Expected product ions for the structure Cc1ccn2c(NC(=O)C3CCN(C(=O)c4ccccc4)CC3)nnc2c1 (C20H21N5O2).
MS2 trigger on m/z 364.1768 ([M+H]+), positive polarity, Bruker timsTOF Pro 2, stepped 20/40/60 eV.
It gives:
| m/z | rel. int. |
|---|---|
| 364.177 | 100 |
| 105.034 | 83 |
| 149.083 | 61 |
| 77.039 | 33 |
| 107.061 | 9 |
| 253.109 | 8 |
| 108.069 | 5 |
| 188.107 | 4 |
